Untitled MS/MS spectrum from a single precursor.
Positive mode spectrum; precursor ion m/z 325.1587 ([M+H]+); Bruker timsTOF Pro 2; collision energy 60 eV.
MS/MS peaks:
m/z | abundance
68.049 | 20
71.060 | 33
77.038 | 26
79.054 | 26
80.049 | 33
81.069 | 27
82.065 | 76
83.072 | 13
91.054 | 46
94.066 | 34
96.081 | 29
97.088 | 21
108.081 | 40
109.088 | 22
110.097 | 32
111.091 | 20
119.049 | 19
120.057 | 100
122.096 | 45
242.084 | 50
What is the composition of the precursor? C16H25N2O3S+. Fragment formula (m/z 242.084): C11H16NO3S+. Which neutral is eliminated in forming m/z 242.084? C5H9N. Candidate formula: C16H24N2O3S. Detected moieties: secondary amine; tertiary amine; benzene ring; piperidine; pyrrolidine. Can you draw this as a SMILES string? c1(S(C)(=O)=O)cccc(OCCN2CCCC3CNCC32)c1.
